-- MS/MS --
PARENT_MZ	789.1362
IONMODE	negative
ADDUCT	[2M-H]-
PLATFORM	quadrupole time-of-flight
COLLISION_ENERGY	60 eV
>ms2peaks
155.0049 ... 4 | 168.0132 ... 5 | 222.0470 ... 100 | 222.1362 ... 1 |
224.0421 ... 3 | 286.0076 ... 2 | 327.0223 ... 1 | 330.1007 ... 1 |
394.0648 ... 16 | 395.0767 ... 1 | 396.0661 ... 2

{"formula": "C15H17N5O4S2", "fragments": "394.0648 C15H16N5O4S2-", "smiles": "CC(C#N)CNS(=O)(=O)c1ccc(S(=O)(=O)N2CCn3nccc32)cc1"}
